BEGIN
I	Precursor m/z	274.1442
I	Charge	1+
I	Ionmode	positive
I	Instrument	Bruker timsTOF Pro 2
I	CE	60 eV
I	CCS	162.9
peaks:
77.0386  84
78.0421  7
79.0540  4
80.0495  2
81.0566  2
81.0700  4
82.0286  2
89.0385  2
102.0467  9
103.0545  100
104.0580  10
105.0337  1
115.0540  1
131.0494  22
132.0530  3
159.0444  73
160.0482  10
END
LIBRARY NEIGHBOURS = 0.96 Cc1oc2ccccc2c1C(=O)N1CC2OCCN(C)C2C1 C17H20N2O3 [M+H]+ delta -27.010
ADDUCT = [M+H]+
CANDIDATE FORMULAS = C16H19NO3 (+1.6 ppm), C11H22F3NOS (-1.8 ppm), C10H20N5O2P (+5.4 ppm), C11H19F4NO2 (+6.3 ppm), C9H16FN7O2 (+7.2 ppm); 13 CHNOPSFCl formulas within 10 ppm
FORMULA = C16H19NO3
DIAGNOSTIC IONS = 77.0386 = phenyl
NAME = [(3S,4S)-4-methyl-1-(2-methyl-1-benzofuran-3-carbonyl)pyrrolidin-3-yl]methanol
SMILES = Cc1oc2ccccc2c1C(=O)N1CC(C)C(CO)C1
